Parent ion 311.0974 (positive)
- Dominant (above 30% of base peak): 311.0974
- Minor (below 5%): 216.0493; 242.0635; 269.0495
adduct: [M+H]+
neutral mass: 310.0902
candidate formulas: C11H9F3N8 (-0.3 ppm), C9H18ClF3N2O4 (-1.9 ppm), C10H19ClF4N2S (+2.5 ppm), C16H14N4OS (+4.2 ppm); 29 CHNOPSFCl formulas within 5 ppm
formula: C11H9F3N8
fragments: 216.0493 C7H5F3N5+
groups: trifluoromethyl
smiles: FC(F)(F)c1nnc2ccc(N3CC(n4nccn4)C3)nn12
instrument: Orbitrap ID-X
collision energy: NCE 20%
